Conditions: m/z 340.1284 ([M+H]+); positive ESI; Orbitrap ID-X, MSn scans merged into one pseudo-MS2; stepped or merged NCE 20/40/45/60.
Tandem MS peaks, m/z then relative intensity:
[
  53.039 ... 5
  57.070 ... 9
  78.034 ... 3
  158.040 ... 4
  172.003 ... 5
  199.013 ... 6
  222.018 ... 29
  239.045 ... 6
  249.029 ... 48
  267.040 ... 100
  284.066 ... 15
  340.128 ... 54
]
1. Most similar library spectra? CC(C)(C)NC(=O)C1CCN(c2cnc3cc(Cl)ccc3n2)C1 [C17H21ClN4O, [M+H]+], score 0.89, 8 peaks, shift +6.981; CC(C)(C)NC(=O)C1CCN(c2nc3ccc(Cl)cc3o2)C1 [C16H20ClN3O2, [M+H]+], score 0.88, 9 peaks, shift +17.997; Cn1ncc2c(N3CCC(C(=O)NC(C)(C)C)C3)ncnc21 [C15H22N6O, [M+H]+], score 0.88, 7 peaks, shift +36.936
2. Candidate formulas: C16H19F2N3OS (-1.7 ppm), C19H18FN3S (+1.7 ppm), C18H17N3O4 (-2.3 ppm), C18H20ClF2NO (+2.9 ppm), C16H16F3N3O2 (+4.9 ppm); 32 CHNOPSFCl formulas within 5 ppm
3. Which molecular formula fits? C16H19F2N3OS
4. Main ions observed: 267.040 C12H9F2N2OS+, 249.029 C12H7F2N2S+, 222.018 C11H6F2NS+
5. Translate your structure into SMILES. c1(F)cc(F)c2nc(N3CCC(C(=O)NC(C)(C)C)C3)sc2c1
6. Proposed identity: N-tert-butyl-1-(4,6-difluoro-1,3-benzothiazol-2-yl)pyrrolidine-3-carboxamide
